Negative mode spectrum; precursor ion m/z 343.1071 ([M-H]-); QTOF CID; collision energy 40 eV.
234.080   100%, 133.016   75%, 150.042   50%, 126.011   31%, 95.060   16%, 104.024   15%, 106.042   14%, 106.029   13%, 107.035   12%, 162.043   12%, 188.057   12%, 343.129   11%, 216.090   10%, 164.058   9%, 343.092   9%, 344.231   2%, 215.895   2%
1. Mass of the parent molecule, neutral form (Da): 344.1152
2. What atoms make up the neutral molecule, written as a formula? C16H17ClN6O
3. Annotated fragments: 188.057 C8H6N5O-, 164.058 C6H6N5O-, 162.043 C6H4N5O-, 150.042 C5H4N5O-, 133.016 C5HN4O-, 126.011 C6H5ClN-, 107.035 C4H3N4-, 95.060 C5H7N2-
4. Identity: 6-({[1-(2-chlorophenyl)pyrrolidin-3-yl]methyl}amino)-1H,4H,7H-pyrazolo[3,4-d]pyrimidin-4-one
5. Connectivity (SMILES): O=c1nc(NCC2CCN(c3ccccc3Cl)C2)[nH]c2[nH]ncc12
